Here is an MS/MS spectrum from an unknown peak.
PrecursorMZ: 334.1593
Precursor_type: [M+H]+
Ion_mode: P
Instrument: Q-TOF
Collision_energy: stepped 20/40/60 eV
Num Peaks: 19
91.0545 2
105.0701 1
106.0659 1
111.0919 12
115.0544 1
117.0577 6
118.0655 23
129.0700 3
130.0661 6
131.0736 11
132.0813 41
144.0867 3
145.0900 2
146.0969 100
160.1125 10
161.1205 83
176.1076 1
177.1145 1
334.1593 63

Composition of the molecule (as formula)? C17H23N3O2S
Report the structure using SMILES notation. c1(C)nc(S(=O)(=O)N2CCCC(C)c3ccccc32)cn1CC
What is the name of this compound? 1-[(1-ethyl-2-methyl-1H-imidazol-4-yl)sulfonyl]-5-methyl-2,3,4,5-tetrahydro-1H-1-benzazepine
